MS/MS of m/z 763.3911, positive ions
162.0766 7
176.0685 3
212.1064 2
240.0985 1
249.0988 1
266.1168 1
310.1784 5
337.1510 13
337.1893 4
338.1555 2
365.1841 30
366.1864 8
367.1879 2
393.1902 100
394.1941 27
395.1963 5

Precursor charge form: [2M+Na]+
Theoretical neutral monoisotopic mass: 370.2005
Neutral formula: C20H26N4O3
Which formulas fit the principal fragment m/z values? 393.1902 C20H26N4NaO3+
Present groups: amide, methoxy, benzene ring
Molecular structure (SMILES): COc1ccccc1C1(CNC(=O)c2cn(CC3(C)COC3)nn2)CCC1
Instrument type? Bruker timsTOF Pro 2
CE: 60 eV
CCS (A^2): 282.4
